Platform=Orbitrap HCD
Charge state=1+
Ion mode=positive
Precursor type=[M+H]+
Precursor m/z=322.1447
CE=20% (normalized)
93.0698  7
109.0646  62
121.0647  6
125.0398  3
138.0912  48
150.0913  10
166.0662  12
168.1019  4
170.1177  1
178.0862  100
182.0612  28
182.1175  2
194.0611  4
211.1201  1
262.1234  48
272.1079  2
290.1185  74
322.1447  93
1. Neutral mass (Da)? 321.1376
2. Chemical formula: C17H20FNO4
3. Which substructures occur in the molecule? ester, amide, methoxy, benzene ring, piperidine, aryl fluoride
4. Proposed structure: COC(=O)C1CC12CCN(C(=O)COc1ccc(F)cc1)CC2
